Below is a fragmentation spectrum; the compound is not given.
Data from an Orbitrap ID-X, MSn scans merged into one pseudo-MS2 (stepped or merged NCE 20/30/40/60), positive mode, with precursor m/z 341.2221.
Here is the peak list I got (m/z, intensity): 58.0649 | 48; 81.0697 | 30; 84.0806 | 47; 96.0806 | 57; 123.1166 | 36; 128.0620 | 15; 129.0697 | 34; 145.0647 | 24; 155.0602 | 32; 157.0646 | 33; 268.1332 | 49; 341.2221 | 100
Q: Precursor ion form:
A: [M+H]+
Q: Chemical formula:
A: C21H28N2O2
Q: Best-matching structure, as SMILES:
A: C1(C)(C)CC(NC(=O)COc2ccc3ccccc3c2)CC(C)(C)N1
